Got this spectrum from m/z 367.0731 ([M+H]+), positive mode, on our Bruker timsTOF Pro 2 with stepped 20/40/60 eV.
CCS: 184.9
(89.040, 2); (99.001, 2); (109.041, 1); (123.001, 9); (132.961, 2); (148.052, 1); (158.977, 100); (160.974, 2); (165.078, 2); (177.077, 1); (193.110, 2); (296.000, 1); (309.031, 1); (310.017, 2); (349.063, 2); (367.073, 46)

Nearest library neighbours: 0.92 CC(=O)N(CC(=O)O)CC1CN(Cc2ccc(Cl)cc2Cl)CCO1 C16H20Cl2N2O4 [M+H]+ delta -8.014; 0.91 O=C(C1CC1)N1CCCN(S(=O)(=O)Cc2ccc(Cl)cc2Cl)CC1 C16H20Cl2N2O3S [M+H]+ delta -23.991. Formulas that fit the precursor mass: C13H16ClF5O4 (+0.3 ppm), C16H16Cl2N4O2 (+2.2 ppm), C8H20Cl2N6O4S (+3.9 ppm); 162 CHNOPSFCl formulas within 10 ppm. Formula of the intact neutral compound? C16H16Cl2N4O2. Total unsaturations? 10. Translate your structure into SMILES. Cc1noc2ncnc(N(CCCO)Cc3ccc(Cl)c(Cl)c3)c12.
